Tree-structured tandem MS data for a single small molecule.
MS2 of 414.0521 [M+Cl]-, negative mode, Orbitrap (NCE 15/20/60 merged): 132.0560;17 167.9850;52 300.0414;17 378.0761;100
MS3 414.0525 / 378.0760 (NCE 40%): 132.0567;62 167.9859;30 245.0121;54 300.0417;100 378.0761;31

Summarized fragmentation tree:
C19H14Cl2N5O2-, minus ClH gives C19H13ClN5O2-
Q: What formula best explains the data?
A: C19H14ClN5O2
Q: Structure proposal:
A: Cc1[nH]nc2ncc(C(=O)Nc3ccc(Oc4ccncc4)c(Cl)c3)cc12
